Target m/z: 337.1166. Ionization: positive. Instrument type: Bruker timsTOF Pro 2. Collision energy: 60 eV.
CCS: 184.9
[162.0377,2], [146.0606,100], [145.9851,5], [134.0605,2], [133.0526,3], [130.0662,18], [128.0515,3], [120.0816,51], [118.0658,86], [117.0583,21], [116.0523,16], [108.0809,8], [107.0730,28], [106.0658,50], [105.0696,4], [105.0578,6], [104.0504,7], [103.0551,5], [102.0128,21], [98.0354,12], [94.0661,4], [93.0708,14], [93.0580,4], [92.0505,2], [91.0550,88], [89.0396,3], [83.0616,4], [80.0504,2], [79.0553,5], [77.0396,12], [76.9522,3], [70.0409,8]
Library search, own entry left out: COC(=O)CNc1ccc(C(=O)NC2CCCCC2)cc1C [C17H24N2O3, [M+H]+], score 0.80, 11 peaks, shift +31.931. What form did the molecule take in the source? [M+H]+. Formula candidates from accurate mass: C15H20N4OS2 (+4.4 ppm), C11H17F5N2O4 (-4.5 ppm), C12H21F4O4P (-6.1 ppm); 82 CHNOPSFCl formulas within 10 ppm. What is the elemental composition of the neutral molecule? C15H20N4OS2. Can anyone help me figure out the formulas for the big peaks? 146.0606 C9H8NO+; 120.0816 C8H10N+; 118.0658 C8H8N+; 106.0658 C7H8N+; 91.0550 C7H7+. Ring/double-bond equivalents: 8. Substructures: amide, thioether, benzene ring. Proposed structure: Cc1ccccc1NC(=O)CSc1nnc(NCC(C)C)s1.
